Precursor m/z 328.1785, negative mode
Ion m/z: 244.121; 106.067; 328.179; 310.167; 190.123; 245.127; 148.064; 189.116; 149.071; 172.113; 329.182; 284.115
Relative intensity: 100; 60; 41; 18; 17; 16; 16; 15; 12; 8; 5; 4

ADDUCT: [M-H]-
CANDIDATE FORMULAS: C12H26F3N5S (-1.0 ppm), C11H29Cl2N7 (-1.1 ppm), C17H23N5O2 (+1.8 ppm), C13H29ClFN3O3 (-7.2 ppm), C14H24F5N3 (-9.9 ppm); 26 CHNOPSFCl formulas within 10 ppm
FORMULA: C17H23N5O2
GROUPS: amide, benzene ring
SMILES: Cc1cc(C(=O)NCc2cnn(C)n2)ccc1NC(=O)CC(C)C
INSTRUMENT: Bruker timsTOF Pro 2
COLLISION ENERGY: 40 eV
CCS: 194.9
